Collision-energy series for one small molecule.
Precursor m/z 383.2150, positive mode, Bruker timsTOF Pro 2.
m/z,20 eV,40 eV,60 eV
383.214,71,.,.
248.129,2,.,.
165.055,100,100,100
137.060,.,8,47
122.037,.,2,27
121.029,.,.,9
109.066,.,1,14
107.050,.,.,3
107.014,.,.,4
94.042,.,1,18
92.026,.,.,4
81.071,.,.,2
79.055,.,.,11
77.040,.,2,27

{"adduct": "[M+H]+", "formula": "C20H28F2N2O3", "smiles": "C1CN(C(=O)c2ccc(OC)c(OC)c2)CCC1NC(C)C1CC(F)(F)C1"}
